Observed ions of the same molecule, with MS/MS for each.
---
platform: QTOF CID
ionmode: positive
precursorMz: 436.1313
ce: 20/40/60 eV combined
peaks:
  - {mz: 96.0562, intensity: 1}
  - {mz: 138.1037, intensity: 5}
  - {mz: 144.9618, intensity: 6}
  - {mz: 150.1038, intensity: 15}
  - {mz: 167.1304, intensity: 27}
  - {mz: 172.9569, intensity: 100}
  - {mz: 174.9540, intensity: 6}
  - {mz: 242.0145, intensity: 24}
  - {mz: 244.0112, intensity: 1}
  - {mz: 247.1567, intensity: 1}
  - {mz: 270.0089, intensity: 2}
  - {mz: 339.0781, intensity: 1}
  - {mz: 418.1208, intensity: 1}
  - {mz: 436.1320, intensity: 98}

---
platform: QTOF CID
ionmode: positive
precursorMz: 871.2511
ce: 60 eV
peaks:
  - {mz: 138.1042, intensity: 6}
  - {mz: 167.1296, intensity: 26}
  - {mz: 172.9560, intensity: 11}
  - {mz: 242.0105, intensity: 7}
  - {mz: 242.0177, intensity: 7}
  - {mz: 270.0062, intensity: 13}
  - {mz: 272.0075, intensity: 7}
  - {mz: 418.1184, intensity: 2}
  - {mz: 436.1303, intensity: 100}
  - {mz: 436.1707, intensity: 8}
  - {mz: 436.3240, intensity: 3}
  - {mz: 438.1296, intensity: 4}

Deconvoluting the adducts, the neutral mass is 435.1240 from 436.1313 as [M+H]+, 435.1219 from 871.2511 as [2M+H]+.
formula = C20H23Cl2N5O2
fragments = from the [M+H]+ precursor, 242.0145 C11H10Cl2NO+, 172.9569 C7H3Cl2O+, 167.1304 C8H15N4+, 144.9618 C6H3Cl2+, 138.1037 C7H12N3+
smiles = O=C(NCc1nnc2n1CCCCC2)C1CCCN1C(=O)c1cc(Cl)ccc1Cl
